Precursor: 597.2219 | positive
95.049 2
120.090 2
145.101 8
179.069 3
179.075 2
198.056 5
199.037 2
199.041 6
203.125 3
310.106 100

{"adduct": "[2M+Na]+", "formula": "C16H17NO4", "smiles": "Cc1ccc2oc(C(=O)NC3CCCC3C(=O)O)cc2c1", "instrument": "Bruker timsTOF Pro 2", "collision_energy": "60 eV", "ccs": "238.5"}
